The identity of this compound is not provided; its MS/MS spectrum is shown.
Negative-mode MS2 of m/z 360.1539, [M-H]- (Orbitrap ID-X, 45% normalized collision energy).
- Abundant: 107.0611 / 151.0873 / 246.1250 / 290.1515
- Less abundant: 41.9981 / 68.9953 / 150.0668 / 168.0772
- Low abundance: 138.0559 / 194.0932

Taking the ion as [M-H]-, the neutral mass is 360.1539 + 1.0073 = 361.1612 Da.
Within 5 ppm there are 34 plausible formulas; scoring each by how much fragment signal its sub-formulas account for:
C16H22F3N3O3 -0.4 ppm, 100%
C9H22F3N9OS -2.3 ppm, 97%
C11H20FN9O4 -2.9 ppm, 92%
On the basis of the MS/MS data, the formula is C16H22F3N3O3 (-0.4 ppm; 6 rings and double bonds).
Fragments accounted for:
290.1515 C15H20N3O3-, loss of CHF3
246.1250 C13H16N3O2-, loss of C3H5F3O
168.0772 C7H10N3O2-, loss of C9H11F3O
151.0873 C8H11N2O-, loss of C8H10F3NO2
150.0668 C7H8N3O-, loss of C9H13F3O2
138.0559 C7H8NO2-, loss of C9H13F3N2O
107.0611 C6H7N2-, loss of C10H14F3NO3
68.9953 CF3-, loss of C15H21N3O3
41.9981 CNO-, loss of C15H21F3N2O2; cyanate
Fragment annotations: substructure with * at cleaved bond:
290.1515 *C1(O)CCC(NC(=O)c2n[nH]c3c2CC(C)OC3C)CC1
151.0873 *c1n[nH]c2c1CC(C)OC2C
138.0559 *C(=O)NC1CCC(*)(O)CC1
68.9953 *C(F)(F)F
Note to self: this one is CC1Cc2c(C(=O)NC3CCC(O)(C(F)(F)F)CC3)n[nH]c2C(C)O1, C16H22F3N3O3.
